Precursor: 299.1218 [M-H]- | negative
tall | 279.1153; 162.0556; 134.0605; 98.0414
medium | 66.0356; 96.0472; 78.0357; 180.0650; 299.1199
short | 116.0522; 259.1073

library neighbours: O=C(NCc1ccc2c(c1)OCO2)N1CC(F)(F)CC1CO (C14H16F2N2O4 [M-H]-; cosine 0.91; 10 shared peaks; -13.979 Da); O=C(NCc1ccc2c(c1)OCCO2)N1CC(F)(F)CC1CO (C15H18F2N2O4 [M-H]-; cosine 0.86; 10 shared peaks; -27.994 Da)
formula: C14H18F2N2O3
groups: alcohol, methoxy, urea, benzene ring, pyrrolidine
smiles: COc1cccc(CNC(=O)N2CC(F)(F)CC2CO)c1
instrument: Bruker timsTOF Pro 2
collision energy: 20 eV
ccs: 167.5
